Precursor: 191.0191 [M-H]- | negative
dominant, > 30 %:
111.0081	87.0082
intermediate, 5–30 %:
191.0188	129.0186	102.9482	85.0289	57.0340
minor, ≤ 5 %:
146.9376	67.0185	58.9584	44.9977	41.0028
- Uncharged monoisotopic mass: 192.0270
- Candidate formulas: C7H7ClF2N2 (-1.1 ppm), C5H3F3N4O (+2.5 ppm), C6H8O7 (-3.3 ppm), C7H9FO3S (+3.8 ppm)
- What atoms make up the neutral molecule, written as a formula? C6H8O7
- Class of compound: Tricarboxylic acids and derivatives
- Natural-product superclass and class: Fatty acids; Fatty Acids and Conjugates; Hydroxy fatty acids
- Canonical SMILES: O=C(O)CC(O)(CC(=O)O)C(=O)O
- Name: citric acid
- Instrument: Orbitrap ID-X
- Collision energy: merged NCE 20/30/60
